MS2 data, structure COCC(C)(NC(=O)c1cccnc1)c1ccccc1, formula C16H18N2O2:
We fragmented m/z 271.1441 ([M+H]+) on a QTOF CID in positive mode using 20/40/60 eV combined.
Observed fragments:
<pre>
123.056	100,
271.145	53,
80.050	40,
78.034	18,
115.055	4,
106.029	4,
96.045	4,
117.070	3
</pre>
